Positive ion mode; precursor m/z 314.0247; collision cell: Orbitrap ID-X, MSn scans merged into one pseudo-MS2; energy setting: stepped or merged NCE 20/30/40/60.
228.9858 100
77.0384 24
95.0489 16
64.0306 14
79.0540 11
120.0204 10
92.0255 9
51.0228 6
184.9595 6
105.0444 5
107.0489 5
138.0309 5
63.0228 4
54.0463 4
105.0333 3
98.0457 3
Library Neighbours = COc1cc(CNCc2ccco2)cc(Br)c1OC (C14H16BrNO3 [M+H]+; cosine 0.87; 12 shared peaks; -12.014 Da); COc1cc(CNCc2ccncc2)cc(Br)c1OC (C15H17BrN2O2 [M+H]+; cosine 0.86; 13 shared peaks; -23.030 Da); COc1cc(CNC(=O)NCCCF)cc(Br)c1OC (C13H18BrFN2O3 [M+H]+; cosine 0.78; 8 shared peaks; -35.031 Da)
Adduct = [M+H]+
Formula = C10H12BrN5O2
Smiles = COc1cc(CNc2nn[nH]n2)cc(Br)c1OC
